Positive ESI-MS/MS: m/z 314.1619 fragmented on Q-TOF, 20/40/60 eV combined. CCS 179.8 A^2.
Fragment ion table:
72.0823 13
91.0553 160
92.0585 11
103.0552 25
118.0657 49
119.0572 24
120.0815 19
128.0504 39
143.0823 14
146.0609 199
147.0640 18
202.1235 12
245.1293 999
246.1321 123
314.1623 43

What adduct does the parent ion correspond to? [M+H]+
Anyone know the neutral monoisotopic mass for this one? 313.1539
Precursor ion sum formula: C16H20N5O2+
Identify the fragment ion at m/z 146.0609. C9H8NO+
Formula: C16H19N5O2
Index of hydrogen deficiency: 10
Structure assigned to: (5S)-5-(propan-2-yl)-3-({4-[(1H-1,2,4-triazol-1-yl)methyl]phenyl}methyl)imidazolidine-2,4-dione
Top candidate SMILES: CC(C)C1NC(=O)N(Cc2ccc(Cn3cncn3)cc2)C1=O
